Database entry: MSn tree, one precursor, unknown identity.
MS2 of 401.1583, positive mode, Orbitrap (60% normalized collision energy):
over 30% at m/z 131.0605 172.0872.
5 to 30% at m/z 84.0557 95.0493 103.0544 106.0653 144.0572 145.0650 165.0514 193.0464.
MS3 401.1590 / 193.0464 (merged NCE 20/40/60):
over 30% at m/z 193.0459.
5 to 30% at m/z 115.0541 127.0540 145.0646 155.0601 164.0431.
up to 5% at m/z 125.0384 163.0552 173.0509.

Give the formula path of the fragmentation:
C21H20F3N4O+, minus C10H13FN4 gives C11H7F2O+
adduct: [M+H]+
formula: C21H19F3N4O
name: N-[(5-methyl-1H-1,2,4-triazol-3-yl)(phenyl)methyl]-2-[4-(trifluoromethyl)phenyl]cyclopropane-1-carboxamide
smiles: Cc1nc(C(NC(=O)C2CC2c2ccc(C(F)(F)F)cc2)c2ccccc2)n[nH]1
